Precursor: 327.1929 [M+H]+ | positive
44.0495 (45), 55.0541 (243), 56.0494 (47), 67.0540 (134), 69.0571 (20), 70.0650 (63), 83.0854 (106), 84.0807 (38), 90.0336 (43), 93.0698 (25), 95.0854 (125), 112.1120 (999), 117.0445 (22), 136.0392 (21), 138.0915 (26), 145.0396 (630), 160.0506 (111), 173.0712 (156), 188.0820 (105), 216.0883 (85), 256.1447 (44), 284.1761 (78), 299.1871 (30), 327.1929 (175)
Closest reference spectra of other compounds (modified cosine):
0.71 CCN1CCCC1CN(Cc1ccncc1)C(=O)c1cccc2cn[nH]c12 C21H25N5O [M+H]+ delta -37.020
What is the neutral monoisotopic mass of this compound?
326.1855
Molecular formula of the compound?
C17H22N6O
Label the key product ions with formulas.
216.0883 C10H10N5O+; 173.0712 C10H9N2O+; 145.0396 C8H5N2O+; 112.1120 C7H14N+; 95.0854 C7H11+; 83.0854 C6H11+; 67.0540 C5H7+; 55.0541 C4H7+
Enter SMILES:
CCn1nnnc1-c1cccc(NC(=O)N2CCC(C3CC3)C2)c1
MS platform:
Orbitrap ID-X
Energy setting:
NCE 20/30/60 merged
